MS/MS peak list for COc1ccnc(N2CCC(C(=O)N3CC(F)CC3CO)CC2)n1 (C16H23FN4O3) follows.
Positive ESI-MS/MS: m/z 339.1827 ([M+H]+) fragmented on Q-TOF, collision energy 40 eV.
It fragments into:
mz,intensity
102.072,4
109.040,6
120.083,4
138.067,71
164.083,21
176.082,4
190.098,6
191.106,5
192.114,100
202.098,5
214.124,2
220.109,64
238.119,7
339.184,3
